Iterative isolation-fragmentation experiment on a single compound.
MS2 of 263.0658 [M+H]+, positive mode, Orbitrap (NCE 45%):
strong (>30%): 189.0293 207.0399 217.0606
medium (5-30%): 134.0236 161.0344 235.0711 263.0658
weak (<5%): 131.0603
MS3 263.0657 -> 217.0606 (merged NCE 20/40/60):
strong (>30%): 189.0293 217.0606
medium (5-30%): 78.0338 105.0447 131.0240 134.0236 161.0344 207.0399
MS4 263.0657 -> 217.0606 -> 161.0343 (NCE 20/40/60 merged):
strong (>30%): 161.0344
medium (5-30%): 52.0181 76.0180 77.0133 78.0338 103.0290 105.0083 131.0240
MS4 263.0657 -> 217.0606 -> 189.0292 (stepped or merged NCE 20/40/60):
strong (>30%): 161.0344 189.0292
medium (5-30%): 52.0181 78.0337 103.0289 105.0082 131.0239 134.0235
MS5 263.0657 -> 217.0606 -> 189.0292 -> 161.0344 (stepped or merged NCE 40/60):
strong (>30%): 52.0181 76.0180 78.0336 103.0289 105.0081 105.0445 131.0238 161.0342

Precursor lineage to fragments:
C12H11N2O5+ -(CH2O2)-> C11H9N2O3+ -(C3H4O)-> C8H5N2O2+
C12H11N2O5+ -(CH2O2)-> C11H9N2O3+ -(C2H4)-> C9H5N2O3+ -(CO)-> C8H5N2O2+
Formula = C12H10N2O5
Class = Diazanaphthalenes / Benzodiazines
Smiles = CCn1nc(C(=O)O)c(=O)c2cc3c(cc21)OCO3
Name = cinoxacin
